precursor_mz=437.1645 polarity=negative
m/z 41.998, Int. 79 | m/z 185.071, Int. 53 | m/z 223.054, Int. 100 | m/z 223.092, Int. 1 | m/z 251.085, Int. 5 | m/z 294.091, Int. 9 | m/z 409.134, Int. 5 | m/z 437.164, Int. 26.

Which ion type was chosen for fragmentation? [M-H]-
Calculate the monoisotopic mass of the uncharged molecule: 438.1726
So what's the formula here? C23H26N4O3S
Which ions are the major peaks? 294.091 C13H16N3O3S-; 223.054 C10H11N2O2S-; 41.998 CNO-
Diagnostic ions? 41.998 = cyanate
Identify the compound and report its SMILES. c1cccc2c(CCNC(=O)c3cc4cc(S(=O)(=O)N(C)C)ccc4n3CC)c[nH]c12
Which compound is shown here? 5-(DIMETHYLSULFAMOYL)-1-ETHYL-N-[2-(1H-INDOL-3-YL)ETHYL]-1H-INDOLE-2-CARBOXAMIDE
Instrument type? Orbitrap ID-X
CE: NCE 30%
